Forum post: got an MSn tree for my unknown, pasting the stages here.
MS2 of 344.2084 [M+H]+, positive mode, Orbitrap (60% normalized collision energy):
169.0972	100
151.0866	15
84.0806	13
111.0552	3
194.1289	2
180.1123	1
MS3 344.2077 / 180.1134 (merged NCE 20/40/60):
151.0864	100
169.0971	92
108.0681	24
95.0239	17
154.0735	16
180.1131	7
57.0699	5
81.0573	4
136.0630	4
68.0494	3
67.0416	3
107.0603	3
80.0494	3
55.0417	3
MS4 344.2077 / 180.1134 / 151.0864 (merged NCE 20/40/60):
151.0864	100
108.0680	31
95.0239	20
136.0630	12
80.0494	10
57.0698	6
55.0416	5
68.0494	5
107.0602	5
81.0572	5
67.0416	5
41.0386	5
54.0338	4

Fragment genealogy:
C18H26N5O2+, minus C9H12N2O gives C9H14N3O+, minus CH3N gives C8H11N2O+
1. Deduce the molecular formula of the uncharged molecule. C18H25N5O2
2. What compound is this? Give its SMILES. Cc1ccc(OCC2CCN(C(=O)c3cc(C(C)(C)C)[nH]n3)C2)nn1
